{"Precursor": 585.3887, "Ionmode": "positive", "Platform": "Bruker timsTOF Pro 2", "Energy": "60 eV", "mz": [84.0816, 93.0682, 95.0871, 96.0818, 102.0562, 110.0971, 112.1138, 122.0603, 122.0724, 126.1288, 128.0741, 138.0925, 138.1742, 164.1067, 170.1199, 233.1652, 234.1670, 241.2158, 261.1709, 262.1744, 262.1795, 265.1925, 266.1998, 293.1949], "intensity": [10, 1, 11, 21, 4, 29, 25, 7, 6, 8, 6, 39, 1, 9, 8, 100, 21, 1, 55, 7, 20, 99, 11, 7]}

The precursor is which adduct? [2M+H]+. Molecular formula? C15H24N4O2. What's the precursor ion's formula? C30H49N8O4+. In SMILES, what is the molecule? C1(C)(OC)CCCN(C(=O)C2CCc3[nH]nnc3C2)CC1.
